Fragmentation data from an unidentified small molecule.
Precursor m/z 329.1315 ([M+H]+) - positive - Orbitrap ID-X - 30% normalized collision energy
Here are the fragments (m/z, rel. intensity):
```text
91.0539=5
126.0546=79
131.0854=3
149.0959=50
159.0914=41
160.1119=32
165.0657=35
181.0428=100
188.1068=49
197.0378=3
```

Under [M+H]+, neutral M equals 329.1315 - 1.0073 = 328.1242 Da.
28 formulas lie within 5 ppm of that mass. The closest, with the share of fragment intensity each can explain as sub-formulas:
C10H16N8O5 -0.4 ppm, 80%
C18H20N2O2S -1.0 ppm, 100%
C15H21FN2O3S -4.5 ppm, 100%
Rather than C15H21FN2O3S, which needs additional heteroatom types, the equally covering C18H20N2O2S is selected (-1.0 ppm, RDBE 10).
Assigned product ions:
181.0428 C8H9N2OS+, loss of C10H12O
149.0959 C10H13O+, loss of C8H8N2OS
131.0854 C10H11+, loss of C8H10N2O2S
91.0539 C7H7+, loss of C11H14N2O2S; benzyl/tropylium
Product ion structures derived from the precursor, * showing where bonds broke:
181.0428 *C(=S)N(C)c1cccc(OC)n1
149.0959 *Oc1ccc2c(c1)CCCC2
131.0854 *c1ccc2c(c1)CCCC2
State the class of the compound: Tetralins
The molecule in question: Liranaftate (C18H20N2O2S), SMILES COc1cccc(N(C)C(=S)Oc2ccc3c(c2)CCCC3)n1.
